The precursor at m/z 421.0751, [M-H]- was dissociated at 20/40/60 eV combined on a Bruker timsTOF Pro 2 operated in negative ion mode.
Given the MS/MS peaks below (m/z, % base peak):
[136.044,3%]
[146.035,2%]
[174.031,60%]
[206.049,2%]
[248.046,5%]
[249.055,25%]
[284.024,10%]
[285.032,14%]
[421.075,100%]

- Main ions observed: 284.024 C14H7ClN3O2-; 248.046 C14H6N3O2-; 174.031 C8H4N3O2-
- What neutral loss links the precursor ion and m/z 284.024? C4H11NO2S
- Which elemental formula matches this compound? C18H19ClN4O4S
- How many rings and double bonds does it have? 11
- Elucidated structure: CCN(CC)S(=O)(=O)c1cc(C(=O)Nc2ccc3[nH]c(=O)[nH]c3c2)ccc1Cl
